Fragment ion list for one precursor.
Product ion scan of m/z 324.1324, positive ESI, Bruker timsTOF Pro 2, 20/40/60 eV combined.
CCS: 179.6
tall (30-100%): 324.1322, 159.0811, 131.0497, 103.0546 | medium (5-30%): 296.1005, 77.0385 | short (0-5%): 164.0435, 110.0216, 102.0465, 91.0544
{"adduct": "[M+H]+", "formula": "C16H16F3N3O", "smiles": "O=C(Nc1cnn(CC(F)(F)F)c1)c1ccc(C2CCC2)cc1"}
